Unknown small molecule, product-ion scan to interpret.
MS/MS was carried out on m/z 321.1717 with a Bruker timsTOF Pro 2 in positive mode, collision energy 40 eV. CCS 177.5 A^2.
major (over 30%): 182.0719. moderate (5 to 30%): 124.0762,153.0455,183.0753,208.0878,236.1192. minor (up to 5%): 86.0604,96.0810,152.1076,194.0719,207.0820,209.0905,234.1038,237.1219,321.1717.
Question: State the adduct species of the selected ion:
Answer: [M+H]+
Question: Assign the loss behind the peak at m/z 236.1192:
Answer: C4H7NO
Question: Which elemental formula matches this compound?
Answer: C19H20N4O
Question: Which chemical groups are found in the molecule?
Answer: lactam; aniline nitrogen; nitrile; benzene ring; pyridine; piperidine
Question: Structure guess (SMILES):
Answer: N#Cc1cc(N2CCC(N3CCCC3=O)CC2)nc2ccccc12
